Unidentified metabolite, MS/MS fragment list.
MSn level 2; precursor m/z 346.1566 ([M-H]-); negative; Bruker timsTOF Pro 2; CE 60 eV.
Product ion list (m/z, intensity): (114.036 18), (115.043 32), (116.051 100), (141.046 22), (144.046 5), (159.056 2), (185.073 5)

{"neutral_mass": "347.1634", "fragments": "185.073 C11H9N2O-; 141.046 C9H5N2-; 116.051 C8H6N-; 115.043 C8H5N-; 114.036 C8H4N-", "formula": "C21H21N3O2", "rdbe": "13", "groups": "amide, benzene ring, indole, piperidine", "name": "1-(1H-indole-7-carbonyl)-4-phenylpiperidine-4-carboxamide", "smiles": "NC(=O)C1(c2ccccc2)CCN(C(=O)c2cccc3cc[nH]c23)CC1"}
